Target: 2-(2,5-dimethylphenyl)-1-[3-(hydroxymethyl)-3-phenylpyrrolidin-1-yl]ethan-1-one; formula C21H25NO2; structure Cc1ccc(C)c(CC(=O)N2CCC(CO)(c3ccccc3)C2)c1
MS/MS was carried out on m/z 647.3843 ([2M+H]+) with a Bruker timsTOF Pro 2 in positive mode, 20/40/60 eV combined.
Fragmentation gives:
324.1962=100.0
178.1228=23.1
160.1126=15.1
119.0858=6.4
143.0857=3.1
CCS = 258.9
